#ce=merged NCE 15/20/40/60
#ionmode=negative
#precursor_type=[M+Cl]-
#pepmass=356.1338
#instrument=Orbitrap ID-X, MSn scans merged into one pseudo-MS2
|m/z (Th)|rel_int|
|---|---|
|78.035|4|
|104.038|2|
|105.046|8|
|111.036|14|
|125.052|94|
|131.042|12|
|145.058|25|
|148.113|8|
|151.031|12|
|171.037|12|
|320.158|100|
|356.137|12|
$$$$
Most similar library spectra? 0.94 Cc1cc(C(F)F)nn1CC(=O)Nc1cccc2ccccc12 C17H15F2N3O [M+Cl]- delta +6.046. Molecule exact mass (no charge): 321.1653. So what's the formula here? C17H21F2N3O. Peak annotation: 320.158 C17H20F2N3O-; 145.058 C6H7F2N2-; 125.052 C6H6FN2-. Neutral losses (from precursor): ClH (hydrogen chloride) to 320.158. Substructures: amide, benzene ring, pyrazole. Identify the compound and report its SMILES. CCC(C)c1ccc(NC(=O)Cn2nc(C(F)F)cc2C)cc1.
